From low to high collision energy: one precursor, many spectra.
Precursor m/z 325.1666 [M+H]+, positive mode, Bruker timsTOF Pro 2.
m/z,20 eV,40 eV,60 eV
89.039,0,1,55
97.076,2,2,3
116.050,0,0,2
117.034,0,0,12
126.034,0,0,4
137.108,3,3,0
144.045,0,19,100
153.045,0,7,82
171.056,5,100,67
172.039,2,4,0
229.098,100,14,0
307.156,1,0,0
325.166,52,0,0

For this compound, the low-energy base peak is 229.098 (C13H13N2O2+) and the high-energy base peak is 144.045 (C9H6NO+).
1. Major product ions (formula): 229.098 C13H13N2O2+, 171.056 C10H7N2O+, 153.045 C10H5N2+, 144.045 C9H6NO+
2. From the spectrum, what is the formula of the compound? C18H20N4O2
3. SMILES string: Cc1cc(C)n(CC(C)NC(=O)c2cc3ccccc3c(=O)[nH]2)n1
